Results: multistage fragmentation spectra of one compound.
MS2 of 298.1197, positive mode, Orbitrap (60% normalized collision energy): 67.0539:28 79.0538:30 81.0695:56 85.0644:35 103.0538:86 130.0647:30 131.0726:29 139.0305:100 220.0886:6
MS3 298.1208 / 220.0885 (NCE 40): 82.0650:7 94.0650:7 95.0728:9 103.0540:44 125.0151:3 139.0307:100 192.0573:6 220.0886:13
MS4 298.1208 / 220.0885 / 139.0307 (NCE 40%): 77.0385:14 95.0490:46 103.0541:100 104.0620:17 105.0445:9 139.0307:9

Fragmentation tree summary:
C15H21ClNO3+, minus C2H6O3 gives C13H15ClN+, minus C5H7N gives C8H8Cl+
How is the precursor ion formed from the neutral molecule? [M+H]+. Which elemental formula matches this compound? C15H20ClNO3. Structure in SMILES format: O=C(O)CC1CCN(CC(O)c2cccc(Cl)c2)CC1.
